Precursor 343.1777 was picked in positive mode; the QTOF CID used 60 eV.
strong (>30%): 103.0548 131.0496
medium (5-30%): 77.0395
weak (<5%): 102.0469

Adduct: [M+H]+
Neutral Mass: 342.1692
Formula: C18H22N4O3
Diagnostic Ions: 77.0395 = phenyl
Groups: methoxy; tertiary amine; benzene ring; pyrrolidine; furan
Smiles: CCn1c(C2CC(OC)CN2Cc2coc3ccccc23)n[nH]c1=O
